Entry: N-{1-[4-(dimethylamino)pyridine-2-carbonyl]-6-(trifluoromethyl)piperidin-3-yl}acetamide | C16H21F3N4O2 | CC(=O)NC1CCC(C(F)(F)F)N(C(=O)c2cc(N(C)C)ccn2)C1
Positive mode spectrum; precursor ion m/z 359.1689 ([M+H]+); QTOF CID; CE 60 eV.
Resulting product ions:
mz,intensity,formula
77.0391,3,
79.0421,13,
80.0495,8,C5H6N+
81.0575,8,
92.0499,8,C6H6N+
93.0575,10,
94.0655,15,C6H8N+
95.0615,7,
104.0500,4,C7H6N+
105.0450,4,C6H5N2+
106.0531,27,C6H6N2+
119.0608,3,C7H7N2+
121.0766,100,
152.0690,4,C6H9F3N+
